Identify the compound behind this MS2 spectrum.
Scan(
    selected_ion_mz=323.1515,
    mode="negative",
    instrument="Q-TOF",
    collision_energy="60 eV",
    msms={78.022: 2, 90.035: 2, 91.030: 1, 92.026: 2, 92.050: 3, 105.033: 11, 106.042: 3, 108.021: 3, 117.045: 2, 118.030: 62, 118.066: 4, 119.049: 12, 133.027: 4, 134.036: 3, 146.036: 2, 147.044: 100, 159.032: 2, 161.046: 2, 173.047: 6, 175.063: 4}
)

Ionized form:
[M-H]-
Give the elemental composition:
C18H20N4O2
What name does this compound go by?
5-[(2-phenyl-1,4-oxazepan-4-yl)methyl]-4H,7H-pyrazolo[1,5-a]pyrimidin-7-one
Annotated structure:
O=c1cc(CN2CCCOC(c3ccccc3)C2)[nH]c2ccnn12
